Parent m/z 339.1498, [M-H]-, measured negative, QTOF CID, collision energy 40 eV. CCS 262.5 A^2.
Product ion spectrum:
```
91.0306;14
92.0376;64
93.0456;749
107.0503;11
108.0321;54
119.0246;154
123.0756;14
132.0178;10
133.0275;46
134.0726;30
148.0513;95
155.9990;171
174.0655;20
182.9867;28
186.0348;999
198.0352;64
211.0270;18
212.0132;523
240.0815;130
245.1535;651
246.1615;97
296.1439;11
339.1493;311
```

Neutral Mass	340.1569
Precursor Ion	C15H23N4O3S-
Formula	C15H24N4O3S
Groups	sulfonamide, urea, pyridine
Smiles	CNS(=O)(=O)c1ccc(NC(=O)N2CC(C)(C)C2C(C)C)nc1
